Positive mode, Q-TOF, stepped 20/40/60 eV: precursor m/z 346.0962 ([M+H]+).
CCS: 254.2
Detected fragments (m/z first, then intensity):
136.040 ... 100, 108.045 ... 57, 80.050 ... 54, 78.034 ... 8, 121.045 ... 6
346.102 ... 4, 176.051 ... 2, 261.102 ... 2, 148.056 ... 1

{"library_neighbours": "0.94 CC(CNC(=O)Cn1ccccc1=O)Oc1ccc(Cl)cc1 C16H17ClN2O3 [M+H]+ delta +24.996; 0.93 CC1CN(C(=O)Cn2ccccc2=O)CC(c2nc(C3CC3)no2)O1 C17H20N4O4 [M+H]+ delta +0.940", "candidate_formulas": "C17H16ClN3O3 (+2.6 ppm), C20H12FN3O2 (-7.0 ppm), C17H19Cl2F2N (+7.7 ppm); 86 CHNOPSFCl formulas within 10 ppm", "formula": "C17H16ClN3O3", "fragments": "136.040 C7H6NO2+, 108.045 C6H6NO+, 80.050 C5H6N+, 78.034 C5H4N+", "smiles": "O=C(Cn1ccccc1=O)NC1CCN(c2cccc(Cl)c2)C1=O"}
